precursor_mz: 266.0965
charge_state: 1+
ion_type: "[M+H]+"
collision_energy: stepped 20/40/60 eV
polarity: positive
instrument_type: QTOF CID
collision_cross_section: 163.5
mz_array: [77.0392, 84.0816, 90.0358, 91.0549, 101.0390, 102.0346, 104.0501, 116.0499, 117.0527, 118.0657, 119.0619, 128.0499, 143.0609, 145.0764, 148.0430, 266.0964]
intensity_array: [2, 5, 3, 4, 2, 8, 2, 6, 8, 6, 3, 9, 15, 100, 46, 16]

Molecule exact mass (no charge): 265.0885
What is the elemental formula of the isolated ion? C12H16N3O2S+
Which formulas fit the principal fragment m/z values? 148.0430 C5H10NO2S+, 145.0764 C9H9N2+, 143.0609 C9H7N2+
What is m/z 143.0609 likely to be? C9H7N2+
How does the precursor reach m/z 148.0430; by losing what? C7H6N2
Formula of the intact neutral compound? C12H15N3O2S
Count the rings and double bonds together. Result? 7
Substructures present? aniline nitrogen; nitrile; sulfonamide; benzene ring
Inferred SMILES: N#Cc1ccc(NCCN2CCCS2(=O)=O)cc1
